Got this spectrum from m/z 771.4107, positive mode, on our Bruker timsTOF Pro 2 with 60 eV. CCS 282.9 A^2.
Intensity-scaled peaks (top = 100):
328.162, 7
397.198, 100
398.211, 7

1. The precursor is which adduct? [2M+Na]+
2. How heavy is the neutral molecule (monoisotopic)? 374.2118
3. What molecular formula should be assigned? C20H27FN4O2
